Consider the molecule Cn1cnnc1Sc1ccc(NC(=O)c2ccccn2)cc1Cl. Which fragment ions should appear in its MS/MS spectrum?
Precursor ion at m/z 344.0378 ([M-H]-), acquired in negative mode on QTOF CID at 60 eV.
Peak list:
strong (>30%): 183.963 [C7H3ClNOS-]
medium (5-30%): 147.987 [C7H2NOS-]
weak (<5%): 183.032
